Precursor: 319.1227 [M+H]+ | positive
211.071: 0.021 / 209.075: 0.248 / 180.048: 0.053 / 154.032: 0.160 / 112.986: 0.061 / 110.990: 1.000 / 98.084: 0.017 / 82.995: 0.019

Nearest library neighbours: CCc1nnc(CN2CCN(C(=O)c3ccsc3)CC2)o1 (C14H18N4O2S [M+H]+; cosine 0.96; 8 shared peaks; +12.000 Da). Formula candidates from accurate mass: C7H20ClFN8OS (+0.3 ppm), C15H18N4O2S (+1.2 ppm), C10H22O11 (-2.5 ppm), C12H16F2N4O4 (+4.6 ppm), C17H19ClN2O2 (+6.0 ppm); 58 CHNOPSFCl formulas within 10 ppm. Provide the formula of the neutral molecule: C15H18N4O2S. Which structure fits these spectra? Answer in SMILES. O=C(c1ccsc1)N1CCN(Cc2nnc(C3CC3)o2)CC1. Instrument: Bruker timsTOF Pro 2. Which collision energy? 40 eV. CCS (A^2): 177.8.
